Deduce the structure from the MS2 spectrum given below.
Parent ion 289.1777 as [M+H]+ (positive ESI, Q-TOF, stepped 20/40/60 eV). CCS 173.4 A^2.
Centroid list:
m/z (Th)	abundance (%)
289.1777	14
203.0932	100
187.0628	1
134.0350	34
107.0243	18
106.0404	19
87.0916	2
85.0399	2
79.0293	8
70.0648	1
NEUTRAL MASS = 288.1699
PRECURSOR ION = C14H21N6O+
FRAGMENTS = 203.0932 C10H11N4O+; 79.0293 C4H3N2+
FORMULA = C14H20N6O
RDBE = 8
GROUPS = primary amine; urea; pyridine; pyrrolidine
SMILES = CC(C)c1nnc2ccc(NC(=O)N3CCC(N)C3)cn12
